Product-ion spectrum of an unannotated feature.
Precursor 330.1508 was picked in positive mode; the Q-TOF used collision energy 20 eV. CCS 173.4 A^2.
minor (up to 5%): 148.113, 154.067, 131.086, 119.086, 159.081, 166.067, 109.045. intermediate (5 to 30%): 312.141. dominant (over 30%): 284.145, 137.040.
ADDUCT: [M+H]+
NEUTRAL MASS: 329.1427
NEUTRAL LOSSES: H2O (water) to 312.141; CH2O2 (formic acid (or H2O + CO)) to 284.145
FORMULA: C19H20FNO3
RDBE: 10
GROUPS: carboxylic acid, amide, benzene ring, aryl fluoride
SMILES: CCC(CNC(=O)c1cccc(F)c1C)(C(=O)O)c1ccccc1
